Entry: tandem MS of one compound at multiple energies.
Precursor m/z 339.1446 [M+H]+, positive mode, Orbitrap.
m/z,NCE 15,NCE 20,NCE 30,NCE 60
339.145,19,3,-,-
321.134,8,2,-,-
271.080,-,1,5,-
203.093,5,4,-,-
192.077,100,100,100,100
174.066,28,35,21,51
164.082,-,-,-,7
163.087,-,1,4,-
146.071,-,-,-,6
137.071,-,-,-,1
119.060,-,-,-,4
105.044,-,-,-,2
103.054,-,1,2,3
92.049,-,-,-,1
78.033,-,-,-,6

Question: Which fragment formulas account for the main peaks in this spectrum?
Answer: 174.066 C9H8N3O+
Question: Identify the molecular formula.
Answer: C18H18N4O3
Question: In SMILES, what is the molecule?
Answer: Cc1cc(C)n2ncc(C(=O)NCC(C(=O)O)c3ccccc3)c2n1
